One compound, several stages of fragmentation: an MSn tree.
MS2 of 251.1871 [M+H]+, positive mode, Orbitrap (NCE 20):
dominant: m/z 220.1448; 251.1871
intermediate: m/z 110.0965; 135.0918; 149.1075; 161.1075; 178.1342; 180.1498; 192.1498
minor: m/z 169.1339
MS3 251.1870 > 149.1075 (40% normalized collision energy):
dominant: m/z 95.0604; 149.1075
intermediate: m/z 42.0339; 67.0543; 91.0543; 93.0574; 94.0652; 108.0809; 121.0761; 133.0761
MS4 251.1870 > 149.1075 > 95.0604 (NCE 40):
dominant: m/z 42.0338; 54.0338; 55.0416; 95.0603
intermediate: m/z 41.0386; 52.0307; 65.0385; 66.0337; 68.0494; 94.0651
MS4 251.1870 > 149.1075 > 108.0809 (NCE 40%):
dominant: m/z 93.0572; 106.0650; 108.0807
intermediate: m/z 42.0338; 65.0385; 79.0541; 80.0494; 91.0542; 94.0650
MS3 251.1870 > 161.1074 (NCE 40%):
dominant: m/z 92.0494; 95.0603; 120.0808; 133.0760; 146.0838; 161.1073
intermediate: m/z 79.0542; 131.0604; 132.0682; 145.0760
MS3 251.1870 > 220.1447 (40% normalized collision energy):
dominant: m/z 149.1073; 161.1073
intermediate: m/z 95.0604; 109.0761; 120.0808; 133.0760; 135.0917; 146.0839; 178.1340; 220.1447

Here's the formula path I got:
C13H23N4O+ -(C4H10N2O)-> C9H13N2+ -(C4H6)-> C5H7N2+
C13H23N4O+ -(C4H10N2O)-> C9H13N2+ -(C2H3N)-> C7H10N+
C13H23N4O+ -(C3H10N2O)-> C10H13N2+
C13H23N4O+ -(CH5N)-> C12H18N3O+
FORMULA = C13H22N4O
SMILES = CC(=O)NCC1CCCN(C)C1c1cnn(C)c1
